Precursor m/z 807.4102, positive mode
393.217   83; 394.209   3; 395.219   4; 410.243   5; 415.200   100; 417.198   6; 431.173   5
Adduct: [2M+Na]+
Formula: C24H28N2O3
Instrument: Bruker timsTOF Pro 2
Collision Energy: 20 eV
Ccs: 283.7
